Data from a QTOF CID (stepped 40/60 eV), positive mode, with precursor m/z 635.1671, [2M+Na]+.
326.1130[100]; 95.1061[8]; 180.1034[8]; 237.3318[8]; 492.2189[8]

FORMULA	C14H15ClN4O2
GROUPS	amide; benzene ring; aryl chloride
SMILES	[nH]1ncnc1C1OCCC1CNC(=O)c1ccccc1Cl
